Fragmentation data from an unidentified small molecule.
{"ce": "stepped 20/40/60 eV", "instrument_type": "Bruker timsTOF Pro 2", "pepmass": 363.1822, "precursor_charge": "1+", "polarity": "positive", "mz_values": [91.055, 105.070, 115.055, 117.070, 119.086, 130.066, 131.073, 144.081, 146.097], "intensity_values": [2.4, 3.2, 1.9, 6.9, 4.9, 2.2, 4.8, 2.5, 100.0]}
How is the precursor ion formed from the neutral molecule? [M+H]+
What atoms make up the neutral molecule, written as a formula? C21H22N4O2
2D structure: O=C(Cc1noc(CN2CCc3ccccc3C2)n1)NCc1ccccc1
